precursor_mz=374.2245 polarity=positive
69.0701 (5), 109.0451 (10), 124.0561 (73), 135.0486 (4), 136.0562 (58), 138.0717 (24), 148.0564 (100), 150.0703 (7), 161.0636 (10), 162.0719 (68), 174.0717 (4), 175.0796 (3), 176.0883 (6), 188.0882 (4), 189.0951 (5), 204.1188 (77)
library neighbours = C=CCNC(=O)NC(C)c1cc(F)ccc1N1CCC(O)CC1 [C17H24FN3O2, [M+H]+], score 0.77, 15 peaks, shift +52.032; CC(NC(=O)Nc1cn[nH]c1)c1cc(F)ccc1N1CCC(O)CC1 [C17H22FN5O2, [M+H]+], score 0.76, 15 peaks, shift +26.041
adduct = [M+H]+
formula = C21H28FN3O2
precursor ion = C21H29FN3O2+
fragments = 204.1188 C13H15FN+, 162.0719 C10H9FN+, 148.0564 C9H7FN+, 136.0562 C8H7FN+, 124.0561 C7H7FN+
rdbe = 9
groups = amide, aniline nitrogen, benzene ring, piperidine, aryl fluoride
smiles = CC(=O)NC1CCCN(C(=O)CN2CC3(CCCC3)c3c(F)cccc32)C1
instrument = Bruker timsTOF Pro 2
collision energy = 60 eV
ccs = 189.2
